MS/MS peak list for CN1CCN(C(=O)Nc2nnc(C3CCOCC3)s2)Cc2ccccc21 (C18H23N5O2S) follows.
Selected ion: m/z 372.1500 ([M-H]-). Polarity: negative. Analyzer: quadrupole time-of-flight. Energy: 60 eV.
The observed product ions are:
major (>30%): m/z 161.1084 [C10H13N2-],229.1105
moderate (5-30%): m/z 116.0504 [C8H6N-],110.0359,184.0563 [C7H10N3OS-],159.0925 [C10H11N2-]
minor (<5%): m/z 130.0657 [C9H8N-],106.0672 [C7H8N-],120.0804 [C8H10N-],72.9864,131.0612 [C8H7N2-]
